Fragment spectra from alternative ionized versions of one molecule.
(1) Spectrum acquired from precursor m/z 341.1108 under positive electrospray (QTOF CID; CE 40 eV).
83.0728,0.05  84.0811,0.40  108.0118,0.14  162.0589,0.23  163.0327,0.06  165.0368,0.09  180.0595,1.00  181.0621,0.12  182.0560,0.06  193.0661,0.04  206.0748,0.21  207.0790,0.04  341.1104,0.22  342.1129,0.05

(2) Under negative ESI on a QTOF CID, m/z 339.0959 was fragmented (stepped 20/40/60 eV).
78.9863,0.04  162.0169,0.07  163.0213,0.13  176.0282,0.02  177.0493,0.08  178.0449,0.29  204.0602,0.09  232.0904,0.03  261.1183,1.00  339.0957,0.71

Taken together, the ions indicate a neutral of 340.1035 from 341.1108 as [M+H]+; 340.1032 from 339.0959 as [M-H]-.
{"formula": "C14H20N4O2S2", "fragments": "from the [M-H]- precursor, 261.1183 C13H17N4S-; 204.0602 C10H10N3S-; 178.0449 C8H8N3S-; 177.0493 C9H9N2S-; 78.9863 CH3O2S-", "smiles": "O=S(C)(=O)N1CCC(Nc2ncnc3sc(CC)cc23)CC1"}
